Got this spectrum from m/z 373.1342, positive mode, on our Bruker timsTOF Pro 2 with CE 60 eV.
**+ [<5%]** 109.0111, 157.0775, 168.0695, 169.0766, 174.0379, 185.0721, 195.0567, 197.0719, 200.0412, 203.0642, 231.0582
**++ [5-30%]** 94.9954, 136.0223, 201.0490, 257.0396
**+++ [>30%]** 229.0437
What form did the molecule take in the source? [M+H]+. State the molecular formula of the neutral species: C18H20N4O3S. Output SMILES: Cc1nc(-c2ccco2)nc2sc(C(=O)NC(C)C(=O)N(C)C)c(C)c12.
